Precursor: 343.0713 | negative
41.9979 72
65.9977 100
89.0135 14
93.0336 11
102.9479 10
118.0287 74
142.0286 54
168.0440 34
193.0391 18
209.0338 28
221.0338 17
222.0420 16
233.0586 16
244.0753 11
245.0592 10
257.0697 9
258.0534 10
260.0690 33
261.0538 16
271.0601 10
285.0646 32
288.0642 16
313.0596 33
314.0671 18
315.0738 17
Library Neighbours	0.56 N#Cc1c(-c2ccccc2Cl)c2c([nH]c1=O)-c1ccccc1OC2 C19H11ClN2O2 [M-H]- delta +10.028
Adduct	[M-H]-
Formula	C20H12N2O4
Diagnostic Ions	41.9979 = cyanate
Smiles	N#Cc1c(-c2ccc3c(c2)OCO3)c2c([nH]c1=O)-c1ccccc1OC2
Instrument	Orbitrap ID-X
Collision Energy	60% (normalized)
